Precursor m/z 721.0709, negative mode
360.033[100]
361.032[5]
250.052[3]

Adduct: [2M-H]-
Formula: C14H16ClNO6S
Instrument: Bruker timsTOF Pro 2
Collision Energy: stepped 20/40 eV
Ccs: 244.5
